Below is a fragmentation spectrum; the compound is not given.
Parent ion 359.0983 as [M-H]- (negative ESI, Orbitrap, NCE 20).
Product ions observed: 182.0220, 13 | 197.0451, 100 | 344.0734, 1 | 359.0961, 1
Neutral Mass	360.1056
Precursor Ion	C15H19O10-
Fragments	197.0451 C9H9O5-, 182.0220 C8H6O5-
Neutral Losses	C6H10O5 (an anhydrohexose) to 197.0451
Formula	C15H20O10
Rdbe	6
Class	Phenylpropanoids and polyketides > Tannins > Hydrolyzable tannins
Groups	ester, phenol, alcohol, methoxy, glycoside, benzene ring
Smiles	COc1cc(C(=O)OC2OC(CO)C(O)C(O)C2O)cc(O)c1OC
